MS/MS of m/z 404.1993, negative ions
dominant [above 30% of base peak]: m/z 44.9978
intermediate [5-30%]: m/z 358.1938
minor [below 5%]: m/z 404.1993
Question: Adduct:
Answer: [M+HCOO]-
Question: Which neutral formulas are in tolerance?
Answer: C20H26FN3O2 (+0.5 ppm), C13H26FN9S (-1.4 ppm), C17H30ClF4N (+2.2 ppm), C19H31ClFNO2 (-4.6 ppm), C13H23F2N9O (+4.8 ppm); 20 CHNOPSFCl formulas within 5 ppm
Question: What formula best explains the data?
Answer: C20H26FN3O2
Question: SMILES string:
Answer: COC1CCCC1CNC(=O)C1CCN(c2ccc(C#N)cc2F)CC1
Question: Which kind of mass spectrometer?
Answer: Orbitrap ID-X
Question: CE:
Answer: 15% (normalized)
